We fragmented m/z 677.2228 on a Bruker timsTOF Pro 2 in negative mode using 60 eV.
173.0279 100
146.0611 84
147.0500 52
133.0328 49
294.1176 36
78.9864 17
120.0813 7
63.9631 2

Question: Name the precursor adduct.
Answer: [2M-H]-
Question: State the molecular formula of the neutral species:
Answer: C16H21NO5S
Question: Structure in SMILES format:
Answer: c1ccc(NC(=O)CS(=O)(=O)C2CCCC2)cc1C(C)C(=O)O
Question: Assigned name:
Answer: 2-{3-[2-(cyclopentanesulfonyl)acetamido]phenyl}propanoic acid
